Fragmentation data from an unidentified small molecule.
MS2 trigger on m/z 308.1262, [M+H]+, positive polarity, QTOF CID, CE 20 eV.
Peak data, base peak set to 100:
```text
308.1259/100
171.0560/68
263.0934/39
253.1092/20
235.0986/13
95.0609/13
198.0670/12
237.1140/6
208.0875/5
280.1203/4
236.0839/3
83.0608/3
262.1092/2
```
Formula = C15H13N7O
Smiles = c1cccc(-n2ncc3c(=O)n(Cc4nccn4C)nnc32)c1
